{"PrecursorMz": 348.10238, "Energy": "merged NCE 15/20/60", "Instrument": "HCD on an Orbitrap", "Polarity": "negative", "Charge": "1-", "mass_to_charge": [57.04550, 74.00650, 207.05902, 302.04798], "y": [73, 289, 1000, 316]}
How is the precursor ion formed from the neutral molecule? [M-H]-
Uncharged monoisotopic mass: 349.1096
Report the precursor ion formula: C16H18N3O4S-
Which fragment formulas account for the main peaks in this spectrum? 302.04798 C15H12NO4S-, 207.05902 C10H11N2OS-, 74.00650 C2H4NS-
Assign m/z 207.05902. C10H11N2OS-
Which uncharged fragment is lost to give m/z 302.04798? CH6N2
Which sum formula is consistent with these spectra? C16H19N3O4S
What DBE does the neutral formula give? 9
To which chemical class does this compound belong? Organoheterocyclic compounds > Lactams > Beta lactams
What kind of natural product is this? Amino acids and Peptides / β-lactams
Which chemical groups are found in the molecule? carboxylic acid; amide; lactam; primary amine; thioether; benzene ring
What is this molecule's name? Ampicillin
Inferred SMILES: CC1(C)SC2C(NC(=O)C(N)c3ccccc3)C(=O)N2C1C(=O)O
Known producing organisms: Streptomyces niveus, Streptomyces koyangensis, Streptomyces hygroscopicus and 1 more
